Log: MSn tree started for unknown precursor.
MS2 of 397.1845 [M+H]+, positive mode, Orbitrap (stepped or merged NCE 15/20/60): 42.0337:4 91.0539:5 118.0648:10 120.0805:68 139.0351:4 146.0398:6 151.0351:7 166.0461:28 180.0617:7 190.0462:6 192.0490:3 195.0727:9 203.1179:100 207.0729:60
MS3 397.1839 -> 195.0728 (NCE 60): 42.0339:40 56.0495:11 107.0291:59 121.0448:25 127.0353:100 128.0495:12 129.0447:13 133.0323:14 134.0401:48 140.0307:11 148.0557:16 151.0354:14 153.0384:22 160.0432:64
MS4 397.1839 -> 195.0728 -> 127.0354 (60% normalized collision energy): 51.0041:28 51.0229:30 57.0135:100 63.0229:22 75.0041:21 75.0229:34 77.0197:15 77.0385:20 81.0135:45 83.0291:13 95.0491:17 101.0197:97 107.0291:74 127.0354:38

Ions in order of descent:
C22H23F2N4O+ -(C12H14N2O)-> C10H9F2N2+
formula: C22H22F2N4O
smiles: Cn1cc(CNc2cccc(CN3CCCC3=O)c2)c(-c2cc(F)ccc2F)n1
